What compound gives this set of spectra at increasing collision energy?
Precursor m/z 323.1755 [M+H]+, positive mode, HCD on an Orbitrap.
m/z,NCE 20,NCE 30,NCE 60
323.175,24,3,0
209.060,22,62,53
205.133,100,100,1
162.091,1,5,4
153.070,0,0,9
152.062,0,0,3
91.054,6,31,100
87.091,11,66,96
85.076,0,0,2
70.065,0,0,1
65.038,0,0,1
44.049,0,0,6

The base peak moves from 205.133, C12H17N2O+, at the lowest energy to 91.054, C7H7+, at the highest.
Chemical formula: C20H22N2O2
Resolved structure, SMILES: C1CN(C(=O)Cc2ccccc2)CCN1C(=O)Cc1ccccc1
Compound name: 1,4-bis(phenylacetyl)piperazine
